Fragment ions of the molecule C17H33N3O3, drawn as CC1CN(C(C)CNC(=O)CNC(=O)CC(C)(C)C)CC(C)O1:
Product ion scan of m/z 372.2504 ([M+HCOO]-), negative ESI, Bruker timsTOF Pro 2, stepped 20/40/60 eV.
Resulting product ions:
# Ion m/z,Relative intensity
113.073,6
184.145,5
210.161,2
228.171,35
326.245,100
